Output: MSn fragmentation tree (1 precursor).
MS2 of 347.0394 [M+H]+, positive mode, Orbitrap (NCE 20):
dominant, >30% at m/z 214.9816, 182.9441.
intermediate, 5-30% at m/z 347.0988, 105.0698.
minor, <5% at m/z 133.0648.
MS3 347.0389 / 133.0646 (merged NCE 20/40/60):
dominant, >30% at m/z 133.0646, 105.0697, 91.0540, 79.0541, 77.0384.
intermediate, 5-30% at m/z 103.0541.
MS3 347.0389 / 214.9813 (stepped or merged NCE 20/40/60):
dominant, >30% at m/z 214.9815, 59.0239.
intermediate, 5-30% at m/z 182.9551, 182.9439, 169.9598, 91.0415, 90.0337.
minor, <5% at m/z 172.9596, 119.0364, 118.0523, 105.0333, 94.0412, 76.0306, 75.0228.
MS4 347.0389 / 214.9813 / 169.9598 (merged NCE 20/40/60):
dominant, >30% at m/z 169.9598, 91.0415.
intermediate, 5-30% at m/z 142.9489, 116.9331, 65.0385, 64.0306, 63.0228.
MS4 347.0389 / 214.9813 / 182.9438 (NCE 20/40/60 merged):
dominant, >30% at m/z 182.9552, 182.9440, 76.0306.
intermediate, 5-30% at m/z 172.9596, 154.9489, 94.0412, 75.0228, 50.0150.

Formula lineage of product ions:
C16H16BrN2O2+, minus C7H7BrN2O gives C9H9O+
C16H16BrN2O2+, minus C9H8O gives C7H8BrN2O+, minus CH3NO gives C6H5BrN+
C16H16BrN2O2+, minus C9H8O gives C7H8BrN2O+, minus H4N2 gives C7H4BrO+
{"formula": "C16H15BrN2O2", "smiles": "O=C(CCc1ccccc1)NNC(=O)c1ccccc1Br"}
